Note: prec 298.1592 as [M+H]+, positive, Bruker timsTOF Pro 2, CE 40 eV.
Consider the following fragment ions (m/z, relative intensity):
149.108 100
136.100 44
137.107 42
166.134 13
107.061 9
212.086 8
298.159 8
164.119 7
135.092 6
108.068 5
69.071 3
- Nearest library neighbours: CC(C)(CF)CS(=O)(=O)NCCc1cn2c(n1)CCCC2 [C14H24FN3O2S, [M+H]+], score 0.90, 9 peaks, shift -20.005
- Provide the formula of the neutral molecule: C14H23N3O2S
- Annotate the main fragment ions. 149.108 C9H13N2+, 137.107 C8H13N2+, 136.100 C8H12N2+
- In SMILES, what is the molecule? CC1CC1(C)S(=O)(=O)NCCc1cn2c(n1)CCCC2
- So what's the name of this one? rac-(1R,2R)-N-(2-{5H,6H,7H,8H-imidazo[1,2-a]pyridin-2-yl}ethyl)-1,2-dimethylcyclopropane-1-sulfonamide
